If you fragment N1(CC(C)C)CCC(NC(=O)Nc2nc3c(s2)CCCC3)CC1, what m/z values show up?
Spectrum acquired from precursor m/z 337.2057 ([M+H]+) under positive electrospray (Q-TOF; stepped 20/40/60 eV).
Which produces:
337.207:21 183.150:100 181.044:35 157.171:17 155.064:52 140.144:13 127.088:5 84.081:6
Collision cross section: 188.8
